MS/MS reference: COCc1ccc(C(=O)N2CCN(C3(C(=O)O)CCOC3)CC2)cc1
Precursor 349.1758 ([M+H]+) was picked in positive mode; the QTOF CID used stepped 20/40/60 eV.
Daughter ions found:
#mz	Abundance	label
89.039	44	C7H5+
121.065	3	C8H9O+
149.060	100	C9H9O2+
155.118	11	C8H15N2O+
303.171	3	C17H23N2O3+
349.176	22	C18H25N2O5+
Ion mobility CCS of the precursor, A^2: 189.8
